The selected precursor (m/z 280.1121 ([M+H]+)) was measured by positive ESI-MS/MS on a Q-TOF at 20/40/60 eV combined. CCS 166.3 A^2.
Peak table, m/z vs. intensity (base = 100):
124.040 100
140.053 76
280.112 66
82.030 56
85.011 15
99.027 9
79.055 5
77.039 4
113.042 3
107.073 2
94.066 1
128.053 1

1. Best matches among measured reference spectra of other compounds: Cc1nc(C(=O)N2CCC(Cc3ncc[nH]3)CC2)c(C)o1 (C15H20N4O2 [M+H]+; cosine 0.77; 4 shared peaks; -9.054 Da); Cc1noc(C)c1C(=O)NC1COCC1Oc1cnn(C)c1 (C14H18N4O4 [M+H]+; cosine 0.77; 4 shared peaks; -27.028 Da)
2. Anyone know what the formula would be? C13H17N3O2S
3. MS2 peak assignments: 140.053 C7H10NS+; 124.040 C6H6NO2+; 82.030 C4H4NO+
4. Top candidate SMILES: Cc1noc(C)c1C(=O)NCc1nc(C(C)C)cs1
